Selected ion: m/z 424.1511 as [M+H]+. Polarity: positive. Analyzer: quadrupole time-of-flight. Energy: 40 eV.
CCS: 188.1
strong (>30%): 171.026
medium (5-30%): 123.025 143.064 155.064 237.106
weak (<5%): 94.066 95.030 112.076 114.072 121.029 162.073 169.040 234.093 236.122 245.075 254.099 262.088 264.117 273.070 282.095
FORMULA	C20H23F2N3O3S
SMILES	CC(C)c1csc(NC(=O)C2CCCN(C(=O)c3ccccc3OC(F)F)C2)n1
